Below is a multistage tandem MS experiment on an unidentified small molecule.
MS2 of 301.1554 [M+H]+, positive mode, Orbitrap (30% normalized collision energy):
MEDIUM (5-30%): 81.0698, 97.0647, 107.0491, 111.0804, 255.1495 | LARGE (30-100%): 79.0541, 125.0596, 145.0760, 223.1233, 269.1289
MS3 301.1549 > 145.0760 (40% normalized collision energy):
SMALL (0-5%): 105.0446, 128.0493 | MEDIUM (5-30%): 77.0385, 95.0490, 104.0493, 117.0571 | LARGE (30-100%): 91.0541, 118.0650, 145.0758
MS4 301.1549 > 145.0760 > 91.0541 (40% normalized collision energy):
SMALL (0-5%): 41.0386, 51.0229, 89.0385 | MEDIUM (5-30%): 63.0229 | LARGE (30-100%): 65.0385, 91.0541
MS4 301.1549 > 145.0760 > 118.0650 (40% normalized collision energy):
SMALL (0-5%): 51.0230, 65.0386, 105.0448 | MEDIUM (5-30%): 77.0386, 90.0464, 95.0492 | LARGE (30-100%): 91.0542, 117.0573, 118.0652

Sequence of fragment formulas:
C17H21N2O3+ -(C8H12O3)-> C9H9N2+ -(C2H2N2)-> C7H7+
C17H21N2O3+ -(C8H12O3)-> C9H9N2+ -(CHN)-> C8H8N+
Top-ranked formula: C17H20N2O3. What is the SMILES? c1ccccc1-c1cnn(C2(C(=O)O)CCC(OC)CC2)c1.
